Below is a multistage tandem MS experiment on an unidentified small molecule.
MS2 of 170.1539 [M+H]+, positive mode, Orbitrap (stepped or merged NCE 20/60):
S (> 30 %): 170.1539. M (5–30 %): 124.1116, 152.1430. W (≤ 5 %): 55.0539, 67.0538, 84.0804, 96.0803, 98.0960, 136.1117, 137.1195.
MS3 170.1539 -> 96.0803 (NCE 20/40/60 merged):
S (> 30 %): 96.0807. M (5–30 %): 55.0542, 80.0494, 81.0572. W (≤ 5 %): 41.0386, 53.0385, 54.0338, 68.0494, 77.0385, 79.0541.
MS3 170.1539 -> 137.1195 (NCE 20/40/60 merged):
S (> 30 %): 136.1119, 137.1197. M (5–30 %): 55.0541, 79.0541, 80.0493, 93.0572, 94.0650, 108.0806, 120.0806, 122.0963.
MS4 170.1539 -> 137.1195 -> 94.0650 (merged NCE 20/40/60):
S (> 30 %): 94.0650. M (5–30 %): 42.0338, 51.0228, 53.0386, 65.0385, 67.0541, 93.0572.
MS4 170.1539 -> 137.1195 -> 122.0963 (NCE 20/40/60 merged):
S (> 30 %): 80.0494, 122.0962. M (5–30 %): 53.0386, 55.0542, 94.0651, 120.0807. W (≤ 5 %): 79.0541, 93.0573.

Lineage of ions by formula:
C10H20NO+ -(C4H10O)-> C6H10N+
C10H20NO+ -(CH5O)-> C9H15N+ -(C3H7)-> C6H8N+
C10H20NO+ -(CH5O)-> C9H15N+ -(CH3)-> C8H12N+
Chemical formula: C10H19NO. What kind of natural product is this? Alkaloids; Lysine alkaloids. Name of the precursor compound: Lupinine. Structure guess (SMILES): OCC1CCCN2CCCCC12.
